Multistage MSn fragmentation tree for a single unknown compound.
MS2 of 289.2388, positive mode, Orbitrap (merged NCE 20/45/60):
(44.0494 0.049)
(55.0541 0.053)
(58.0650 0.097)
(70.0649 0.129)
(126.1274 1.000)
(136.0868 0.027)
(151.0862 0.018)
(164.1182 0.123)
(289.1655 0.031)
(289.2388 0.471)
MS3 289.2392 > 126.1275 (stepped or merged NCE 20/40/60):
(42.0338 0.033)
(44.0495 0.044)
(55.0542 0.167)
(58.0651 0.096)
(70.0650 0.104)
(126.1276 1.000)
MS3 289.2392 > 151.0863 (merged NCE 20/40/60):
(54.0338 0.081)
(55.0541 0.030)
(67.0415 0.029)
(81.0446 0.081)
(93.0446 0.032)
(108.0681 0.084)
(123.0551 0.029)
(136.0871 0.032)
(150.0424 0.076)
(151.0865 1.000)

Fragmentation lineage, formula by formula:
C17H29N4+ -(C9H13N3)-> C8H16N+
adduct	[M+H]+
formula	C17H28N4
smiles	c12nc(C)nc(NC(C)C3CCN(C)CC3)c1CCCC2
